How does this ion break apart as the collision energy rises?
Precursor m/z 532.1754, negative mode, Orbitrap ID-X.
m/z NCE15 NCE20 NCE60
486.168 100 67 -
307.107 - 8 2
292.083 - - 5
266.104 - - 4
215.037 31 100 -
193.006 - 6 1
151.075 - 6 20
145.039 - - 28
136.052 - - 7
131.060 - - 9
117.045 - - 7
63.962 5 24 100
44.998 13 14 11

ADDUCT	[M+HCOO]-
FRAGMENTS	486.168 C24H28N3O6S-
FORMULA	C24H29N3O6S
SMILES	COc1cc(CS(=O)(=O)c2nc3ccccc3n2CC(=O)N2CC(C)OC(C)C2)cc(OC)c1
